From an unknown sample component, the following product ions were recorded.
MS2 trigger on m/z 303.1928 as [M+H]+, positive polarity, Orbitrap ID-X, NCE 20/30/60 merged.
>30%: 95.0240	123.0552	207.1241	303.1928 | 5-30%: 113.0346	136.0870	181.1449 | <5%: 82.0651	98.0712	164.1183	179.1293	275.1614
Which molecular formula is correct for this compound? C15H22N6O
Identified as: 1-(1-ETHYL-1H-PYRAZOLE-5-CARBONYL)-4-(4-ETHYL-4H-1,2,4-TRIAZOL-3-YL)PIPERIDINE
Translate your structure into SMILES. CCn1cnnc1C1CCN(C(=O)c2ccnn2CC)CC1
